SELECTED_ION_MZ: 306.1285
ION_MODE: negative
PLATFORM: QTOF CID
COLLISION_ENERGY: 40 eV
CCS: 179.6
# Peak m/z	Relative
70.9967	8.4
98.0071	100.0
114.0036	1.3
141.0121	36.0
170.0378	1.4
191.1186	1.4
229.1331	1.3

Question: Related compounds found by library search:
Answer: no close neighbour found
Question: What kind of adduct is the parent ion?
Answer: [M-H]-
Question: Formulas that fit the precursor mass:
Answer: C15H21N3O2S (+1.1 ppm), C10H16F3N7O (-3.5 ppm), C12H19F2N3O4 (+4.6 ppm), C20H18FNO (-4.8 ppm); 32 CHNOPSFCl formulas within 10 ppm
Question: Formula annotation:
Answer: C15H21N3O2S
Question: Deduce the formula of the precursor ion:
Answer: C15H20N3O2S-
Question: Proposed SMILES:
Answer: Cc1nc(CNC(=O)CC2CC3CCC2C3)sc1C(N)=O
